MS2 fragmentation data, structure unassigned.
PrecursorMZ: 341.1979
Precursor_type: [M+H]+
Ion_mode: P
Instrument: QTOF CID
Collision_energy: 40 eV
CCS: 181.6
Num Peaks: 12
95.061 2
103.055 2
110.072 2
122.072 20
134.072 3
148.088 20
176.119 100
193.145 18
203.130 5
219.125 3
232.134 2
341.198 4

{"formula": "C19H24N4O2", "smiles": "Cc1ccc(N2CCCC(NC(=O)C(O)Cc3ccccc3)C2)nn1"}
